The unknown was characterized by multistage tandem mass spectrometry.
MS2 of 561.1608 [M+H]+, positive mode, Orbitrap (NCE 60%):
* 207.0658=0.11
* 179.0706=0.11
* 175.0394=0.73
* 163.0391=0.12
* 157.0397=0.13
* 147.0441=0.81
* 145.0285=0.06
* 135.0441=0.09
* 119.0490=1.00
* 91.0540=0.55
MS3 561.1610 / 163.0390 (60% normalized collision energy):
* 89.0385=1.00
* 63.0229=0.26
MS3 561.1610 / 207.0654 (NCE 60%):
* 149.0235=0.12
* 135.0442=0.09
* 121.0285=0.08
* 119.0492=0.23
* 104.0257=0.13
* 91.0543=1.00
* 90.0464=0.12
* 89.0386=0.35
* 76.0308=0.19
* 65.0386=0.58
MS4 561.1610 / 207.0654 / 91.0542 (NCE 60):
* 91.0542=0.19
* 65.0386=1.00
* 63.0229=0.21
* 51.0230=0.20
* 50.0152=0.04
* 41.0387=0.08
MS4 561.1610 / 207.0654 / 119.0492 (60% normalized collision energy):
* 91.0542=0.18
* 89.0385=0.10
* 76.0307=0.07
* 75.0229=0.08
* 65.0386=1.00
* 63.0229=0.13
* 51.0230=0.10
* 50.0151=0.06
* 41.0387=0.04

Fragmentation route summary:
C27H29O13+, minus C18H22O10 gives C9H7O3+
C27H29O13+, minus C16H18O9 gives C11H11O4+, minus C4H4O4 gives C7H7+
C27H29O13+, minus C16H18O9 gives C11H11O4+, minus C3H4O3 gives C8H7O+
Q: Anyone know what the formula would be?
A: C27H28O13
Q: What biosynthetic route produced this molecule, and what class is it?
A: Shikimates and Phenylpropanoids; Phenylpropanoids (C6-C3)
Q: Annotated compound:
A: 5-O-caffeoyl-4-O-sinapoylquinic acid
Q: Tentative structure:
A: COc1cc(C=CC(=O)OC2C(O)CC(O)(C(=O)O)CC2OC(=O)C=Cc2ccc(O)c(O)c2)cc(OC)c1O
Q: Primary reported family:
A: Rubiaceae
